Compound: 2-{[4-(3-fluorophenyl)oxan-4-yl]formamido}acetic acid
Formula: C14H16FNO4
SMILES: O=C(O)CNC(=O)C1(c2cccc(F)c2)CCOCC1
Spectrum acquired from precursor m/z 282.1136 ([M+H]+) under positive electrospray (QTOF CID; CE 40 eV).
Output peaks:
179.087 <7.9> [C11H12FO+] 161.077 <27.1> [C11H10F+] 151.092 <2.8> [C10H12F+] 149.077 <100.0> [C10H10F+] 147.061 <6.8> [C10H8F+] 146.053 <21.5> [C10H7F+] 145.045 <2.0> [C10H6F+] 135.061 <31.3> [C9H8F+] 134.053 <6.0> [C9H7F+] 133.046 <6.7> [C9H6F+] 129.070 <7.3> [C10H9+] 123.061 <25.9> [C8H8F+] 123.025 <2.5> 121.045 <18.7> [C8H6F+] 115.055 <2.6> [C9H7+] 109.045 <94.8> [C7H6F+] 103.055 <7.5> 83.049 <3.6> [C5H7O+] 83.030 <2.3>
